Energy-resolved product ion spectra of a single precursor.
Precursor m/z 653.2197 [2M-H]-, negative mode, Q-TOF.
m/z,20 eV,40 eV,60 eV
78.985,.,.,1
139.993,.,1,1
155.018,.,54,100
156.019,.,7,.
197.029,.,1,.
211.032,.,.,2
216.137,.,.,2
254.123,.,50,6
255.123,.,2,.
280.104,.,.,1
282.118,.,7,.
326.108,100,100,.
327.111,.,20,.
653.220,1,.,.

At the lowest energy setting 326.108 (C15H20NO5S-) is the base peak; at the highest, 155.018 (C7H7O2S-) is.
FRAGMENTS: 326.108 C15H20NO5S-; 254.123 C13H20NO2S-; 155.018 C7H7O2S-
FORMULA: C15H21NO5S
SMILES: CC(C)(C)CN(CC(=O)O)C(=O)c1ccc(S(C)(=O)=O)cc1
NAME: 2-[N-(2,2-dimethylpropyl)-1-(4-methanesulfonylphenyl)formamido]acetic acid
